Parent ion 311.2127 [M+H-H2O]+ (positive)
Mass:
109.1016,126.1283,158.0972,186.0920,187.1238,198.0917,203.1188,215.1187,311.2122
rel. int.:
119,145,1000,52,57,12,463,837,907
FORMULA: C20H28N2O2
SMILES: CCn1cc(CC(=O)NCC(C)(O)C2CCCC2)c2ccccc21
INSTRUMENT: Bruker timsTOF Pro 2
COLLISION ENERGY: 20 eV
CCS: 179.8
